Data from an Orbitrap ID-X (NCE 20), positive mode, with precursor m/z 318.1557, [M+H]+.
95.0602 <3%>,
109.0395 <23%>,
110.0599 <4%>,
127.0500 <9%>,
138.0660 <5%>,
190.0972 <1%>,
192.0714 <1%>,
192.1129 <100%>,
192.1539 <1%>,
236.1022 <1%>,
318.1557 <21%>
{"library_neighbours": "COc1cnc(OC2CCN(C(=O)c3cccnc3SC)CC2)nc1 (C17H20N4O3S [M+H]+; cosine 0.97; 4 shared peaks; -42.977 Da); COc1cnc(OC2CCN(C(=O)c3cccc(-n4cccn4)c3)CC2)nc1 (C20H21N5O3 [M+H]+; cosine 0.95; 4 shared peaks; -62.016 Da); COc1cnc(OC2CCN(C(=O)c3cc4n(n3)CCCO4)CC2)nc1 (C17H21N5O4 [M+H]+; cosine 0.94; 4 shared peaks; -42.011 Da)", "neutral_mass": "317.1488", "candidate_formulas": "C13H21F2N5S (-0.5 ppm), C15H19N5O3 (-1.2 ppm), C9H20N9O2P (+2.1 ppm), C15H22ClF2N3 (+4.4 ppm), C12H20FN5O4 (-4.8 ppm); 17 CHNOPSFCl formulas within 5 ppm", "formula": "C15H19N5O3", "smiles": "COc1cnc(OC2CCN(C(=O)c3cncn3C)CC2)nc1", "name": "5-methoxy-2-{[1-(1-methyl-1H-imidazole-5-carbonyl)piperidin-4-yl]oxy}pyrimidine"}
